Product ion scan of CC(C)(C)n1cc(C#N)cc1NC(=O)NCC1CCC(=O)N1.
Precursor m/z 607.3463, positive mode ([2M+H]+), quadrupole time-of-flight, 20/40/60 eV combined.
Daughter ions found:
peaks <- data.frame(mass_to_charge = c(98.060, 115.088, 134.036, 141.065, 141.068, 190.097, 304.177, 607.335),
  ab = c(12, 100, 42, 4, 5, 11, 89, 3),
  assignment = c("C5H8NO+", "C5H11N2O+", "C6H4N3O+", "C6H9N2O2+", NA, "C10H12N3O+", "C15H22N5O2+", NA))
CCS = 235.2
